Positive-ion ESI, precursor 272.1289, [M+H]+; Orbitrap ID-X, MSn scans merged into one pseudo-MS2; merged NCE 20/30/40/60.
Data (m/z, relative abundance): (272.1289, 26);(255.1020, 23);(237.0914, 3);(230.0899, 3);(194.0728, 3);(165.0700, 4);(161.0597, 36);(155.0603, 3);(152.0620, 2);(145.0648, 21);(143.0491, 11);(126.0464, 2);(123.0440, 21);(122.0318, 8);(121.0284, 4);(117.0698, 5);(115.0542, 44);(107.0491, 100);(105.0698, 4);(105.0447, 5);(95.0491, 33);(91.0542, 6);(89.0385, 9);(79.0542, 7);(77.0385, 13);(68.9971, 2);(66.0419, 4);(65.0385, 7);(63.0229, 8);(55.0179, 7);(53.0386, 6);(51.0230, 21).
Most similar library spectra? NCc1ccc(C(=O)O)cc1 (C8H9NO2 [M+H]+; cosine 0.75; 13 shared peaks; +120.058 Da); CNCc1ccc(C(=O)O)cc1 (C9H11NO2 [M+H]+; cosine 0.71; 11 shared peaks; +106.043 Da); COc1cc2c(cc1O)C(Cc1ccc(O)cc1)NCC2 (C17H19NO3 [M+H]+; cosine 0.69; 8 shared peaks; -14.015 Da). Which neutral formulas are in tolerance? C9H23ClN3O2P (-0.1 ppm), C13H18FNO4 (-1.3 ppm), C7H19FN5O3P (+2.5 ppm), C16H17NO3 (+2.9 ppm), C14H19F2NS (+3.7 ppm); 9 CHNOPSFCl formulas within 5 ppm. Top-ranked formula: C16H17NO3. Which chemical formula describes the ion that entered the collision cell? C16H18NO3+. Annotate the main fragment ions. 161.0597 C10H9O2+, 115.0542 C9H7+, 107.0491 C7H7O+. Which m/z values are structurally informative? 107.0491 = hydroxybenzyl; 77.0385 = phenyl. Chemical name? Norcoclaurine. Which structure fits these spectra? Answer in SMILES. c1cc(CC2NCCc3cc(O)c(O)cc32)ccc1O.
